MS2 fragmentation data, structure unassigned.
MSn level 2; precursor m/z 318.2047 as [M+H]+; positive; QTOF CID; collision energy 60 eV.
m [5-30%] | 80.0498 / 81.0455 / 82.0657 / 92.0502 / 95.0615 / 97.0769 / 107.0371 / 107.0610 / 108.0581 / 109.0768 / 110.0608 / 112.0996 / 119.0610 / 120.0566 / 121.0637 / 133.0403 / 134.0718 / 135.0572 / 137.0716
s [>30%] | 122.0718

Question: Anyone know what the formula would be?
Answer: C15H23N7O
Question: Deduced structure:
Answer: CCN1CCN(C(=O)c2nnn(-c3cnn(C)c3)c2C)C(C)C1
